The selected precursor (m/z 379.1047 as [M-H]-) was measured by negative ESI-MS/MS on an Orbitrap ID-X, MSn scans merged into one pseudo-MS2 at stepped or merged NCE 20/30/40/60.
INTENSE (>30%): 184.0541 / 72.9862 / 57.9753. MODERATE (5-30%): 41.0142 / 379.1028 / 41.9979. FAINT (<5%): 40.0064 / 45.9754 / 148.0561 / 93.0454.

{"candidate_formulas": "C17H24ClF2O3P (0.0 ppm), C17H18F2N4O2S (+0.3 ppm), C9H20ClF3N8OS (-0.4 ppm), C16H20ClF3N2O3 (+1.4 ppm), C12H13F5N8O (-3.3 ppm); 71 CHNOPSFCl formulas within 5 ppm", "formula": "C17H18F2N4O2S", "fragments": "41.9979 CNO-; 41.0142 CHN2-; 40.0064 CN2-", "diagnostic_ions": "41.9979 = cyanate", "smiles": "O=C(Nc1nnc(C2CCOCC2)s1)NC1CC1c1c(F)cccc1F"}
